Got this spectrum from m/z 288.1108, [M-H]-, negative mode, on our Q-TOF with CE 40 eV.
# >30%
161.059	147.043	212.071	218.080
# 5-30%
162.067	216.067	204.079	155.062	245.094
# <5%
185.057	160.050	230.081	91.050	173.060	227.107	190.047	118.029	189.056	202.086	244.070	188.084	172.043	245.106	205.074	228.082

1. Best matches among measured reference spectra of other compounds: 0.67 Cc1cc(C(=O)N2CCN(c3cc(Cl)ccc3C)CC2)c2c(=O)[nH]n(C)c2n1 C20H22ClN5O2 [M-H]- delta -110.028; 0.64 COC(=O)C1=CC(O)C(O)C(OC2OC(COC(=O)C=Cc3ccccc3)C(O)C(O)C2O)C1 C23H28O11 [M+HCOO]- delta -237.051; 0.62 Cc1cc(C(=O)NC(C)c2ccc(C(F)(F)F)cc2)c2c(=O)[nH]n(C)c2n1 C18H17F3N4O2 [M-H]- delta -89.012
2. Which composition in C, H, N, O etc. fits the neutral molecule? C13H15N5O3
3. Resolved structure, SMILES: Cc1cc(C(=O)N2CCNC(=O)C2)c2c(=O)[nH]n(C)c2n1
